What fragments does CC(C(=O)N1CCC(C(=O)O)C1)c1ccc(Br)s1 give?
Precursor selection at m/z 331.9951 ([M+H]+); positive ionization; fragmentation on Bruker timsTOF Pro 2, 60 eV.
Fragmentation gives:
m/z 77.040 intensiteit 2.3,
m/z 84.003 intensiteit 4.7,
m/z 98.060 intensiteit 3.3,
m/z 109.011 intensiteit 7.6,
m/z 110.019 intensiteit 100.0,
m/z 142.085 intensiteit 2.5,
m/z 188.938 intensiteit 37.1
CCS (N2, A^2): 164.3
